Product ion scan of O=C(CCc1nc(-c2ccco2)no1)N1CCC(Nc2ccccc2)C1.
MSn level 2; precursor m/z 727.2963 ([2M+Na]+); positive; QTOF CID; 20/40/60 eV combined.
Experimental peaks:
[mz: 217.097 int: 0.03; mz: 245.129 int: 0.13; mz: 267.111 int: 0.06; mz: 375.143 int: 1.00 label: C19H20N4NaO3+]
Ion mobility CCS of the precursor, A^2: 241.7
